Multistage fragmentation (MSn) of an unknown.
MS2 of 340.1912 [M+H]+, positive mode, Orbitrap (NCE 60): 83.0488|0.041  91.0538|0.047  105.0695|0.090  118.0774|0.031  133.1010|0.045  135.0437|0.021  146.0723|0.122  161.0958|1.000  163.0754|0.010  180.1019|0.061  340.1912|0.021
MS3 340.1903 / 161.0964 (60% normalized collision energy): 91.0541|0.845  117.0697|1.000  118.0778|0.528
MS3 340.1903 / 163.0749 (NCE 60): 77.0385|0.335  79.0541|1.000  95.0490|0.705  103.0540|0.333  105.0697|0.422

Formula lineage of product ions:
C21H26NO3+, minus C10H13NO2 gives C11H13O+
C21H26NO3+, minus C11H15NO gives C10H11O2+
FORMULA: C21H25NO3
SMILES: CCCc1cc2c(cc1NC(=O)c1ccc(C(C)(C)C)cc1)OCO2
NAME: 4-tert-butyl-N-(6-propyl-1,3-benzodioxol-5-yl)benzamide
